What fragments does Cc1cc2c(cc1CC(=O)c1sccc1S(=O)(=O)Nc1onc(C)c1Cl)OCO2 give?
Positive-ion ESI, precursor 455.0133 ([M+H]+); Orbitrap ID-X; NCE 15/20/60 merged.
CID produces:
129.0706:0.19
133.0169:1.00
173.0429:0.41
201.0376:0.25
246.9895:0.31
277.0008:0.28
304.9956:0.39
323.0070:0.28
